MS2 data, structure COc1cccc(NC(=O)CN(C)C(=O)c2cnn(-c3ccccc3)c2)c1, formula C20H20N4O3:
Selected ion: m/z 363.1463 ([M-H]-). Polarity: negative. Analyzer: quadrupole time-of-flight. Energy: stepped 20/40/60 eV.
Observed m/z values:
240.0783,100; 143.0617,86; 121.0410,65; 225.0551,38; 122.0612,36; 107.0383,33; 134.0249,32; 193.0985,31
